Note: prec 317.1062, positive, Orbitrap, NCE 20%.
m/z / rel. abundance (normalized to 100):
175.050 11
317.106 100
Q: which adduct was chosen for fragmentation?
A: [M+H]+
Q: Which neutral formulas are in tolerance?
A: C15H16N4O2S (-1.5 ppm), C10H19F2N2O5P (-3.3 ppm), C12H22F2O3S2 (+3.4 ppm), C16H17N2O3P (+3.9 ppm), C10H19F3N4S2 (-4.4 ppm); 26 CHNOPSFCl formulas within 5 ppm
Q: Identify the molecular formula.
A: C15H16N4O2S
Q: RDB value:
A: 10
Q: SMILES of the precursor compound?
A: CCCCc1nnc2sc(-c3ccc4c(c3)OCCO4)nn12
